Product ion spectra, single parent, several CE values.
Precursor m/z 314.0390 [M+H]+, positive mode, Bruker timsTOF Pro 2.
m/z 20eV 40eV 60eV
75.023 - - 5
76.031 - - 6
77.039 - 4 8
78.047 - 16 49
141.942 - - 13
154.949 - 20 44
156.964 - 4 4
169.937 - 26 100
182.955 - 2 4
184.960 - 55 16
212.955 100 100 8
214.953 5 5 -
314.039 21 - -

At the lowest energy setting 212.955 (C8H6BrO2+) is the base peak; at the highest, 169.937 (C6H3BrO+) is.
fragments: 212.955 C8H6BrO2+; 184.960 C7H6BrO+; 169.937 C6H3BrO+; 154.949 C6H4Br+; 141.942 C5H3Br+; 78.047 C6H6+
formula: C13H16BrNO3
smiles: COc1ccc(Br)c(C(=O)N2CCOC(C)C2)c1
